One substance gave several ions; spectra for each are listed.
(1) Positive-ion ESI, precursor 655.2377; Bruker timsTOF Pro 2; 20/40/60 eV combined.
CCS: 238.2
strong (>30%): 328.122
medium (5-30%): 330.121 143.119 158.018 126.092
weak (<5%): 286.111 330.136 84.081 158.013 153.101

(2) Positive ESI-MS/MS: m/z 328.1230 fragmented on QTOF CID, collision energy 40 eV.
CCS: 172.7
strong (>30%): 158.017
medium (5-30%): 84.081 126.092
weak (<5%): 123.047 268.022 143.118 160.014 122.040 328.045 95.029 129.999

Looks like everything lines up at 327.1152 from 655.2377 as [2M+H]+, 327.1157 from 328.1230 as [M+H]+ neutral.
Formula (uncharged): C15H19ClFN3O2
MS2 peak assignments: from the [M+H]+ precursor, 158.017 C7H6ClFN+; 126.092 C7H12NO+; 123.047 C7H6FN+; 84.081 C5H10N+
Annotated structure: O=C(C)N1CCC(NC(=O)CNc2ccc(Cl)c(F)c2)CC1
